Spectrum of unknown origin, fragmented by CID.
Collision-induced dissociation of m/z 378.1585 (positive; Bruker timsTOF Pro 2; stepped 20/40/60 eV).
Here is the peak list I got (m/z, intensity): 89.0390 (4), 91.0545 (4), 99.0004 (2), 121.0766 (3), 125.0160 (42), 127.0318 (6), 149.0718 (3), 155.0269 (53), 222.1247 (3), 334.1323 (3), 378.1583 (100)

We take [M+H]+, so the intact neutral weighs 378.1585 - 1.0073 = 377.1512 Da.
98 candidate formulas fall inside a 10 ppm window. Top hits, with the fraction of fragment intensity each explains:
C14H21F2N5O5 +0.4 ppm, 100%
C19H24ClN3O3 +1.6 ppm, 100%
C15H25F2N5S2 -1.9 ppm, 100%
C18H24N3O4P +2.1 ppm, 100%
C17H23N5O3S -2.5 ppm, 100%
Explained-intensity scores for C19H24ClN3O3 and C14H21F2N5O5 are indistinguishable; the molecular formula is C19H24ClN3O3 (+1.6 ppm, RDBE 9).
Assigned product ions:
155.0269 C8H8ClO+, loss of C11H17N3O2
149.0718 C8H9N2O+, loss of C11H16ClNO2
127.0318 C7H8Cl+, loss of C12H17N3O3
125.0160 C7H6Cl+, loss of C12H19N3O3; chlorobenzyl
91.0545 C7H7+, loss of C12H18ClN3O3; benzyl/tropylium
89.0390 C7H5+, loss of C12H20ClN3O3
Pieces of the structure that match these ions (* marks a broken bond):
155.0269 *Cc1cc(Cl)ccc1OC
127.0318 *Cc1cc(Cl)ccc1*
125.0160 *Cc1cc(Cl)ccc1*
ID: COc1ccc(Cl)cc1CN(C)C(=O)c1c2c(nn1C)C(C)OC(C)C2  FORMULA: C19H24ClN3O3
